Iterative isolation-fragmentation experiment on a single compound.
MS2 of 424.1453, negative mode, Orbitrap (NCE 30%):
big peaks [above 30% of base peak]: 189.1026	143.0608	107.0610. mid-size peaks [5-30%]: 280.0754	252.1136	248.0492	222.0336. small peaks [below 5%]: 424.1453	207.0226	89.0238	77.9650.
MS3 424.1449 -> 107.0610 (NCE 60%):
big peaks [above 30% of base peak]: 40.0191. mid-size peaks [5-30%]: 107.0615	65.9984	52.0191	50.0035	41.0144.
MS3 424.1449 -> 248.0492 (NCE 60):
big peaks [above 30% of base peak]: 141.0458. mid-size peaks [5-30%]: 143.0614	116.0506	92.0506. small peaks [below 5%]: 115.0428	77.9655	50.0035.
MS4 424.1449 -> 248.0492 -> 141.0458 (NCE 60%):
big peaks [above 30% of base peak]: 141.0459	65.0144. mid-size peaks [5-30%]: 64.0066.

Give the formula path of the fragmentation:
C21H22N5O3S- -(C15H15N3O3S)-> C6H7N2-
C21H22N5O3S- -(C10H12N2O)-> C11H10N3O2S- -(C2H5NO2S)-> C9H5N2-
{"adduct": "[M-H]-", "formula": "C21H23N5O3S", "smiles": "Cc1ccc(NC(=O)C2CCCN(S(=O)(=O)c3cnn(-c4ccccc4)c3)C2)nc1"}
